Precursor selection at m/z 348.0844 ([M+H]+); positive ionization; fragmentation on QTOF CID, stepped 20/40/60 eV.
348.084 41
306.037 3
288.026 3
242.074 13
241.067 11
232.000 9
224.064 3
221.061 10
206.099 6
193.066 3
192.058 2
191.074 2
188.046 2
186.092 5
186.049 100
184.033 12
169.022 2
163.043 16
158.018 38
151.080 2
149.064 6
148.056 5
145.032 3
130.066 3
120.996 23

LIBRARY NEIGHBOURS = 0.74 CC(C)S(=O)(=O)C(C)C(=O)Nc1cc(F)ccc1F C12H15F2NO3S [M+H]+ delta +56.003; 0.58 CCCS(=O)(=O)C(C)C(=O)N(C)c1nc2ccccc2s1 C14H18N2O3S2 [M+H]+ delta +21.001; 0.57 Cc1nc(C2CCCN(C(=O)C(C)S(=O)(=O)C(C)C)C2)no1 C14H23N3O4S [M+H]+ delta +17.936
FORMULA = C15H19ClFNO3S
PRECURSOR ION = C15H20ClFNO3S+
SMILES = CC(C)S(=O)(=O)C(C)C(=O)N1CCCc2cc(Cl)cc(F)c21
NAME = 1-(6-chloro-8-fluoro-1,2,3,4-tetrahydroquinolin-1-yl)-2-(propane-2-sulfonyl)propan-1-one
